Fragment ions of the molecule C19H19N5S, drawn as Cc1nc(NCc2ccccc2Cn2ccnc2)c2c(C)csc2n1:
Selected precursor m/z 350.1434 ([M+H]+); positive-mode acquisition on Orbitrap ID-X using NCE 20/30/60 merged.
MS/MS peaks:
peak 91.0540 3; peak 103.0539 9; peak 120.0805 7; peak 136.0213 7; peak 163.0322 100; peak 282.1062 96; peak 350.1435 9
